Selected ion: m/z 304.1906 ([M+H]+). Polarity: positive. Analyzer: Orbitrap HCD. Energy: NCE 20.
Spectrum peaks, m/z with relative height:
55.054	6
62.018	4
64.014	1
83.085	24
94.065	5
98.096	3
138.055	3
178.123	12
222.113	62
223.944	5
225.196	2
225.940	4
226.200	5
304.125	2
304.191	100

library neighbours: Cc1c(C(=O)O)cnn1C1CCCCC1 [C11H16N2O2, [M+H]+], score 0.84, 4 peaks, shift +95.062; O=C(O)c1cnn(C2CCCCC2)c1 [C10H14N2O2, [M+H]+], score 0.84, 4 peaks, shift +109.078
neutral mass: 303.1834
formula: C18H25NO3
fragments: 222.113 C12H16NO3+, 178.123 C11H16NO+, 83.085 C6H11+
smiles: CCCCC(=O)Nc1ccc(C(=O)OC2CCCCC2)cc1
